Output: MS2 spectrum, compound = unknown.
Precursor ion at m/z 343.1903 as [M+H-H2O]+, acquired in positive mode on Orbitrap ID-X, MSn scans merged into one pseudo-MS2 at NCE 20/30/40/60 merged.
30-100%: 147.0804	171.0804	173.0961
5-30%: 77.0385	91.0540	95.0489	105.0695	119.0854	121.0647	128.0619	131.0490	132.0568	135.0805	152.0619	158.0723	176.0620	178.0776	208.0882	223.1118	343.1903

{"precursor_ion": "C21H27O4+", "fragments": "173.0961 C12H13O+; 171.0804 C12H11O+; 147.0804 C10H11O+; 128.0619 C10H8+; 121.0647 C8H9O+", "formula": "C21H28O5", "rdbe": "8", "groups": "ketone, alcohol, steroid-type tetracycle", "smiles": "CC12C=CC(=O)C=C1CCC1C2C(O)CC2(C)C1CCC2(O)C(=O)CO", "name": "prednisolone"}
